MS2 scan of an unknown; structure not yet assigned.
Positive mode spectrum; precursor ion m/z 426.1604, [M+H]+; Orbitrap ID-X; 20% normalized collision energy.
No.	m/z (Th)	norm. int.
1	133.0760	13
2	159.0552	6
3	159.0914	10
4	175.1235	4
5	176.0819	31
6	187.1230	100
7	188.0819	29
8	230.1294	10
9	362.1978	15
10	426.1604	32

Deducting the [M+H]+ adduct from the precursor gives 426.1604 - 1.0073 = 425.1531 Da.
5 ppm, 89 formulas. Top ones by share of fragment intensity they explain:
C18H24FN5O4S -0.4 ppm, 100%
C19H28N3O4PS -1.6 ppm, 100%
C21H23N5O3S +2.3 ppm, 100%
Tie-break: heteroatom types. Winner C21H23N5O3S (+2.3 ppm, RDBE 13); runner-up C18H24FN5O4S needs more element kinds.
Top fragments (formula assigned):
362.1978 C21H24N5O+, loss of sulfur dioxide (O2S)
230.1294 C13H16N3O+, loss of C8H8N2O2S
188.0819 C10H10N3O+, loss of C11H14N2O2S
187.1230 C12H15N2+, loss of C9H9N3O3S
176.0819 C9H10N3O+, loss of C12H14N2O2S
159.0914 C10H11N2+, loss of C11H13N3O3S
133.0760 C8H9N2+, loss of C13H15N3O3S
Fragment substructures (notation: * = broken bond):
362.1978 *N(C)c1ccccc1N(*)C1CCN(C(=O)c2c(C)nc3ccccn23)CC1
230.1294 *CCN(CC*)C(=O)c1c(C)nc2ccccn12
176.0819 *N(*)C(=O)c1c(C)nc2ccccn12
133.0760 *c1c(C)nc2ccccn12
Match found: C21H23N5O3S / Cc1nc2ccccn2c1C(=O)N1CCC(N2c3ccccc3N(C)S2(=O)=O)CC1
